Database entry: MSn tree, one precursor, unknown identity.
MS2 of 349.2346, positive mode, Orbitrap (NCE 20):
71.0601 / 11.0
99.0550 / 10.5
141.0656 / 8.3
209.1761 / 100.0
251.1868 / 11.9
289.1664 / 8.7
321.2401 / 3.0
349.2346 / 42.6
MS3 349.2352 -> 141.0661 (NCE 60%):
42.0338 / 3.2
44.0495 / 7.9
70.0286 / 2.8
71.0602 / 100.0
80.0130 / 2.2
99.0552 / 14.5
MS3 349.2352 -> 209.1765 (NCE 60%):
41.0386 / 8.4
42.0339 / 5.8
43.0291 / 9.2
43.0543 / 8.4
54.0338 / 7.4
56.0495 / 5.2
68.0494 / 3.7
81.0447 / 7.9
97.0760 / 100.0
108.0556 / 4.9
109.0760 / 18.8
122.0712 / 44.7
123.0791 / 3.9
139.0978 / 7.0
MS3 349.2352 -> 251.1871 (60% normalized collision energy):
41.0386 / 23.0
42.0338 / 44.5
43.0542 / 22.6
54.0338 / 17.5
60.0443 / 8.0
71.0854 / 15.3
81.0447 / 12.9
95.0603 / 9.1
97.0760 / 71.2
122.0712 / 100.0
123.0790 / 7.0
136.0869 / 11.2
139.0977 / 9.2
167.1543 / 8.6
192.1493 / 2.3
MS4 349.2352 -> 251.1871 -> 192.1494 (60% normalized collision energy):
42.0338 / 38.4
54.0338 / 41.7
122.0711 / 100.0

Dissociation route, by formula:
C17H29N6O2+ -(C11H20N4)-> C6H9N2O2+
C17H29N6O2+ -(C6H8N2O2)-> C11H21N4+
C17H29N6O2+ -(C4H6N2O)-> C13H23N4O+ -(C2H5NO)-> C11H18N3+
1. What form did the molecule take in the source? [M+H]+
2. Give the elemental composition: C17H28N6O2
3. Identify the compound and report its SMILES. CCCCCn1nc(C)c(C=NNC(=O)CC2NCCNC2=O)c1C
